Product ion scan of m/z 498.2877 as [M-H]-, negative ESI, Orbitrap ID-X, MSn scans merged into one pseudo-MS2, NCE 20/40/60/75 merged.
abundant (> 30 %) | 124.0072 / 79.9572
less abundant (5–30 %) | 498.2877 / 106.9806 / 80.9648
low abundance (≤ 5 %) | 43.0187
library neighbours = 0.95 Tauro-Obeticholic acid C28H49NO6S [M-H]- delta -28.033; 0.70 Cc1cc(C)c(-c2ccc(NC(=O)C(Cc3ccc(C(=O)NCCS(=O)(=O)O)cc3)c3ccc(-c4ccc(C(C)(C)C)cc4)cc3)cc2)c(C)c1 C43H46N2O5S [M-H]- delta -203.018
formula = C26H45NO6S
precursor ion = C26H44NO6S-
class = Steroids and steroid derivatives / Bile acids, alcohols and derivatives
smiles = OC1CC2C(CCC3CC(O)CCC32C)C2CCC(C(C)CCC(=O)NCCS(=O)(=O)O)C12C
name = Taurodeoxycholic acid
reported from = Homo sapiens
